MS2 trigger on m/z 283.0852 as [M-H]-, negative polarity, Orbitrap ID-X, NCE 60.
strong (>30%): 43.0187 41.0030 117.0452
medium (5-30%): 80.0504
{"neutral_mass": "284.0928", "candidate_formulas": "C12H17N2O4P (-0.4 ppm), C13H17ClN2O3 (-1.0 ppm), C7H18ClN6O2P (+2.6 ppm), C9H18FN2O5P (-4.4 ppm); 13 CHNOPSFCl formulas within 5 ppm", "formula": "C13H17ClN2O3"}
